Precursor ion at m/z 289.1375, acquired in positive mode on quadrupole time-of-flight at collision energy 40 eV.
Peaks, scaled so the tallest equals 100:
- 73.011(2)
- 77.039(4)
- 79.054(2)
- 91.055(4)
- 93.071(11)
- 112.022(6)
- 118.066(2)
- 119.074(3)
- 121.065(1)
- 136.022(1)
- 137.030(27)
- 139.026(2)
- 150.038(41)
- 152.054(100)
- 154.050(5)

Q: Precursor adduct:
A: [M+H]+
Q: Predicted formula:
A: C16H20N2OS
Q: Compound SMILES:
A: Cc1cnc(C(NC(=O)C2CC3C=CC2C3)C2CC2)s1
